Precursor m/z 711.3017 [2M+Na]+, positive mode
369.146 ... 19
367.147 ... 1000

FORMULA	C19H24N2O2S
INSTRUMENT	Bruker timsTOF Pro 2
COLLISION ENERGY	20/40/60 eV combined
CCS	265.2
